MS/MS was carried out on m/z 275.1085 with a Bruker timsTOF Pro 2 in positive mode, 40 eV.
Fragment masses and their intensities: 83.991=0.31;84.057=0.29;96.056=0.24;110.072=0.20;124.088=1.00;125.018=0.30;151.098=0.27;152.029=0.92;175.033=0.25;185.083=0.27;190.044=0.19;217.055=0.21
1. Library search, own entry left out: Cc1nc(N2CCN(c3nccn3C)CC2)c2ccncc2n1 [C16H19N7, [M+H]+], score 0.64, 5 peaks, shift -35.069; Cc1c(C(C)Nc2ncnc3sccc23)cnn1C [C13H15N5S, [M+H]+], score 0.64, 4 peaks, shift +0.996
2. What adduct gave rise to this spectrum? [M+H]+
3. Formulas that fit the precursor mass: C12H14N6S (+4.2 ppm), C8H19FN2O5S (+4.9 ppm), C16H18O2S (-5.6 ppm), C14H12F2N4 (-6.5 ppm), C9H10N10O (-9.8 ppm); 33 CHNOPSFCl formulas within 10 ppm
4. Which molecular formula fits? C12H14N6S
5. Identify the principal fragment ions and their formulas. 152.029 C6H6N3S+; 125.018 C5H5N2S+; 124.088 C6H10N3+
6. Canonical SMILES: c1(C2CCN(c3snc(C)c3C#N)C2)n[nH]c(C)n1
